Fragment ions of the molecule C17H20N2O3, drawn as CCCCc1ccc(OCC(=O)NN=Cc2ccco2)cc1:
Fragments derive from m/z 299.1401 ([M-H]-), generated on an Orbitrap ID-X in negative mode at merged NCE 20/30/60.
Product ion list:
s >30%: 149.097 [C10H13O-], 206.119 [C12H16NO2-]. m 5-30%: 299.142 [C17H19N2O3-], 106.042, 241.135 [C15H17N2O-], 148.113 [C10H14N-], 109.041 [C5H5N2O-], 81.046 [C4H5N2-].
